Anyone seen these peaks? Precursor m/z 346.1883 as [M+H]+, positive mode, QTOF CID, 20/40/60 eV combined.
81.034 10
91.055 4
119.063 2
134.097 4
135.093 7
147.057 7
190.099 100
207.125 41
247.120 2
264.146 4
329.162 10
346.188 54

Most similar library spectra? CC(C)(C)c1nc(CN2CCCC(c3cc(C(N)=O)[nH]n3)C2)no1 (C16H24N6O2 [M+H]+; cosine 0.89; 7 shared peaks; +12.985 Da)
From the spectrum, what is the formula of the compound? C17H23N5O3
Assign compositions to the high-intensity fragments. 207.125 C10H15N4O+, 190.099 C10H12N3O+, 81.034 C5H5O+
Q: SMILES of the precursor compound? N(C)(Cc1ccco1)C(=O)CN1CCCC(c2cc(C(N)=O)[nH]n2)C1
Putative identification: 3-[1-({[(furan-2-yl)methyl](methyl)carbamoyl}methyl)piperidin-3-yl]-1H-pyrazole-5-carboxamide
